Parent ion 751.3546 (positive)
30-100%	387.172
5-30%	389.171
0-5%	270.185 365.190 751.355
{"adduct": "[2M+Na]+", "formula": "C19H28N2O3S", "rdbe": "7", "smiles": "CS(=O)(=O)NCC1CCCCN1C(=O)Cc1ccc2c(c1)CCCC2", "instrument": "Bruker timsTOF Pro 2", "collision_energy": "20/40/60 eV combined", "ccs": "256.6"}
